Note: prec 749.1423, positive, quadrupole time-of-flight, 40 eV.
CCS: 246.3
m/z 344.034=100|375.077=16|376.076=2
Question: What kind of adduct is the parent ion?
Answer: [2M+H]+
Question: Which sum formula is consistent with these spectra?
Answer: C16H14N4O5S
Question: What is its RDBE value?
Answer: 12
